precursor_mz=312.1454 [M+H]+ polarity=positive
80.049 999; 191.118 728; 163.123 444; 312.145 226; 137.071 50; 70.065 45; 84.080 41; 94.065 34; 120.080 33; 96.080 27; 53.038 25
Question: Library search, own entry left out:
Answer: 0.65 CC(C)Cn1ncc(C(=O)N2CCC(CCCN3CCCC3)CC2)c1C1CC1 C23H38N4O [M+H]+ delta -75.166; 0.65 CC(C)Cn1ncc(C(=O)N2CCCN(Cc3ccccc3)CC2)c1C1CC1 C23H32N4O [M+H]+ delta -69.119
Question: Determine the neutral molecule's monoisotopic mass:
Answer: 311.1382
Question: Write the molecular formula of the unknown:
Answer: C16H17N5O2
Question: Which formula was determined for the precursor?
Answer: C16H18N5O2+
Question: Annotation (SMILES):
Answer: N#Cc1nccnc1OC1CCCN(C(=O)Cn2cccc2)C1
Question: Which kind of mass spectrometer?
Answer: Orbitrap ID-X
Question: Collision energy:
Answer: stepped or merged NCE 20/30/60
